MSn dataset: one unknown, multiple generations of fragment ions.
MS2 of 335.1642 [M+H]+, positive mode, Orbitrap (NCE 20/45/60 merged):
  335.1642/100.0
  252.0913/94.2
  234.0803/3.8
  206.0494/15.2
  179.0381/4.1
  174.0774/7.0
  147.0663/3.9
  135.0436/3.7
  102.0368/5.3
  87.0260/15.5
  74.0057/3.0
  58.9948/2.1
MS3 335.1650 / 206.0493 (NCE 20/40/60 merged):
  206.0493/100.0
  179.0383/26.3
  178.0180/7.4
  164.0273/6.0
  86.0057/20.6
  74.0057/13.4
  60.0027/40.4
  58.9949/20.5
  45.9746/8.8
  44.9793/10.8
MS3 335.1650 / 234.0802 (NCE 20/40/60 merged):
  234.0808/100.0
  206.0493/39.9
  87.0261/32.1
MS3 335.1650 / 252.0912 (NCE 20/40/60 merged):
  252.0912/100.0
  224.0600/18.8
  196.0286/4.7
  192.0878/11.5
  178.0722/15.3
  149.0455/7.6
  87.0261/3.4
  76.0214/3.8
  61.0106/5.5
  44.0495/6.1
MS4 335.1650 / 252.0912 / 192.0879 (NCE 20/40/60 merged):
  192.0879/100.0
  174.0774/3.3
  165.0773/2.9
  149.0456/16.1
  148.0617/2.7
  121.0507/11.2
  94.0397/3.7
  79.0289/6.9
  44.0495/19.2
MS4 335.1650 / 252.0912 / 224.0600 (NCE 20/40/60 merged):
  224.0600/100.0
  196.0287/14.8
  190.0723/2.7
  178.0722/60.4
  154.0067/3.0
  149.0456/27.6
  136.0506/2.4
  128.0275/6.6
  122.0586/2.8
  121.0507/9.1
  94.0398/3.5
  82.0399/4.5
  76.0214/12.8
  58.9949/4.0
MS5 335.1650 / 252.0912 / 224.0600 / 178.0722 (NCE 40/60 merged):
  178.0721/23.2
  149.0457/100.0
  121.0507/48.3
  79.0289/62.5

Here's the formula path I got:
C15H23N6OS+, minus C7H15NO gives C8H8N5S+
C15H23N6OS+, minus C5H11NO gives C10H12N5S+
{"formula": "C15H22N6OS", "smiles": "CCN(CC)C(=O)c1nc(N2CCSCC2)c2cnn(C)c2n1", "name": "N,N-DIETHYL-1-METHYL-4-(THIOMORPHOLIN-4-YL)-1H-PYRAZOLO[3,4-D]PYRIMIDINE-6-CARBOXAMIDE"}
